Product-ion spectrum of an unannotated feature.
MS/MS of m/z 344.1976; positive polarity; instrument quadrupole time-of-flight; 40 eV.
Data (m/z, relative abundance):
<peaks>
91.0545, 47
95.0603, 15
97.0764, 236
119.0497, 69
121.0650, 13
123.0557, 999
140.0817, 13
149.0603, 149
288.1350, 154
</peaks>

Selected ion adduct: [M+H]+
Neutral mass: 343.1896
Parent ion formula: C19H26N3O3+
What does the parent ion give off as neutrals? C4H8 (butene) to 288.1350
List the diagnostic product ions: 91.0545 = benzyl/tropylium
What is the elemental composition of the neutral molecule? C19H25N3O3
Detected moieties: amide; benzene ring; pyrazole
2D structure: Cc1nn(C(C)(C)C)c(C)c1C(=O)NCCc1ccc2c(c1)OCO2
